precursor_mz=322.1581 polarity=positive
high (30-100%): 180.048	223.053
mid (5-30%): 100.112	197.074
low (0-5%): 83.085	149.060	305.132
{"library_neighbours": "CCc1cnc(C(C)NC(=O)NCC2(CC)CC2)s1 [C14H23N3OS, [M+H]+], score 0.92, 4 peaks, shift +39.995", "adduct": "[M+H]+", "formula": "C16H23N3O2S", "precursor_ion": "C16H24N3O2S+", "fragments": "223.053 C10H11N2O2S+, 197.074 C9H13N2OS+, 180.048 C9H10NOS+, 100.112 C6H14N+", "smiles": "NC(=O)c1c(NC(=O)NC2CCCCC2)sc2c1CCCC2", "instrument": "Orbitrap ID-X", "collision_energy": "20% (normalized)"}
